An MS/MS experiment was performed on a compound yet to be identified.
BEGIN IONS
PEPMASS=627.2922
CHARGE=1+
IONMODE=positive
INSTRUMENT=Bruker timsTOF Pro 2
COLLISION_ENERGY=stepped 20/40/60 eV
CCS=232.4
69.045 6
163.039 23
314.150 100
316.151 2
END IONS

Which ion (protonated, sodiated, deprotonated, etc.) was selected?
[2M+H]+
Proposed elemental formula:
C17H19N3O3
Structure, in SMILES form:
O=C(O)Cc1ccc(C(=O)NC2CCCC2n2ccnc2)cc1
